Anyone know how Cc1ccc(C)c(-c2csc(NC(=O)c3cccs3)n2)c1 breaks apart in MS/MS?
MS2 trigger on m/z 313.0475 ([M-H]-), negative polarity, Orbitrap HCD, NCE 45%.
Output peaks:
82.9957 100
161.0427 37
150.9968 34
313.0473 15
